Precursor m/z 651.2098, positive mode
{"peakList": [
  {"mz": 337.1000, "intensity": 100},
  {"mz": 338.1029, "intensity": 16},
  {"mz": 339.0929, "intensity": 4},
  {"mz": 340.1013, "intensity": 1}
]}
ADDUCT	[2M+Na]+
FORMULA	C14H19FN2O3S
RDBE	6
INSTRUMENT	Bruker timsTOF Pro 2
COLLISION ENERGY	40 eV
CCS	242.5
